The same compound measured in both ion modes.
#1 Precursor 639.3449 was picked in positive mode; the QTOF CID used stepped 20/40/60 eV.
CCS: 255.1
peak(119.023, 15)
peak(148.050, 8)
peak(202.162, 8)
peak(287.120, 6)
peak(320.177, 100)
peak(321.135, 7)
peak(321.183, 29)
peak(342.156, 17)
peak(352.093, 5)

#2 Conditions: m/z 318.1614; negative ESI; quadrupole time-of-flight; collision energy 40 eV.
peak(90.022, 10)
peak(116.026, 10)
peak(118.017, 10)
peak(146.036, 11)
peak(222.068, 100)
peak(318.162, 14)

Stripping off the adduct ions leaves 319.1688 from 639.3449 as [2M+H]+, 319.1687 from 318.1614 as [M-H]-.
formula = C20H21N3O
fragments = from the [2M+H]+ precursor, 320.177 C20H22N3O+; 287.120 C19H15N2O+; 148.050 C7H6N3O+; 119.023 C6H3N2O+
smiles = N#Cc1cc(C(=O)N2CC3(CCCCC3)C2c2ccccc2)c[nH]1
